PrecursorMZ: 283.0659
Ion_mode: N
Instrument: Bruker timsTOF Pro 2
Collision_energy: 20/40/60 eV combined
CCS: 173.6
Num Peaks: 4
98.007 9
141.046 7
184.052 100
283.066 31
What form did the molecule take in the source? [M-H]-. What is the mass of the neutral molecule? 284.0732. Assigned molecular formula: C14H12N4OS. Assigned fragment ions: 184.052 C10H6N3O-, 141.046 C9H5N2-, 98.007 C4H4NS-. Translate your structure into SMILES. c1(-c2ncc[nH]2)cccc(NC(=O)c2csc(C)n2)c1.
